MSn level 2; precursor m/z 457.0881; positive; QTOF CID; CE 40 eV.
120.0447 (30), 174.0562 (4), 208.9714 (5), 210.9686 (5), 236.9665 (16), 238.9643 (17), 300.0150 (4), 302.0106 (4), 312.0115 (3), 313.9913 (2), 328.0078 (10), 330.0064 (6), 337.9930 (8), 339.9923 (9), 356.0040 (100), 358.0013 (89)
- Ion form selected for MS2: [M+H]+
- Mass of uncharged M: 456.0797
- Deduce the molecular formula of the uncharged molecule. C21H21BrN4O3
- SMILES: O=C(NCC1CCCO1)c1ccccc1NCc1cc(=O)n2cc(Br)ccc2n1
